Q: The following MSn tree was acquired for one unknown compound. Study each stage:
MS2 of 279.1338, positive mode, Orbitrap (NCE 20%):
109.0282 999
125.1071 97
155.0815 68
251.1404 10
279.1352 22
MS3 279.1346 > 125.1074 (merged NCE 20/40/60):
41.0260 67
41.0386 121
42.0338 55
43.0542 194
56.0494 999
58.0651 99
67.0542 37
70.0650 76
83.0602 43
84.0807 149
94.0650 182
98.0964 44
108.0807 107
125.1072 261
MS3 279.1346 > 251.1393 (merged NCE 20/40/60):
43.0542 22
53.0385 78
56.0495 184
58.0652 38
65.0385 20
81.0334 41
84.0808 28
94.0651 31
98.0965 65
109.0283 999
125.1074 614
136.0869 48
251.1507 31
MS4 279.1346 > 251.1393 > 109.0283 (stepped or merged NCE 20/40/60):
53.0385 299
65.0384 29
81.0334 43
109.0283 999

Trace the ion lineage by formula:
C14H19N2O4+ -(C7H6O4)-> C7H13N2+
C14H19N2O4+ -(CO)-> C13H19N2O3+ -(C7H14N2O)-> C6H5O2+
adduct: [M+H]+
formula: C14H18N2O4
smiles: CCCN(C(=O)c1occc1C)C1CC(=O)N(C)C1=O
